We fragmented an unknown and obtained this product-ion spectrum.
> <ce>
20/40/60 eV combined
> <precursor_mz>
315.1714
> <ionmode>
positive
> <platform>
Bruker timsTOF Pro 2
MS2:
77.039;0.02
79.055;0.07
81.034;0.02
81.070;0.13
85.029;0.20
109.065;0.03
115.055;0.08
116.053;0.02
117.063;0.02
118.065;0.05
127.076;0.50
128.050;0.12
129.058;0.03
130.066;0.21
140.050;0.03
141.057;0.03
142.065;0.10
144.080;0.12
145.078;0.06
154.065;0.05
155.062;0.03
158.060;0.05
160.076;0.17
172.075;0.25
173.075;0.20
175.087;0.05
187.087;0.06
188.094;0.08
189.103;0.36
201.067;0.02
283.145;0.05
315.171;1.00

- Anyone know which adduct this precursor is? [M+H]+
- So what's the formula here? C18H22N2O3
- Structure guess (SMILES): COc1cc(CNC(=O)CCC2CCCO2)c2ccccc2n1
- Name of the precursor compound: N-[(2-methoxyquinolin-4-yl)methyl]-3-(oxolan-2-yl)propanamide
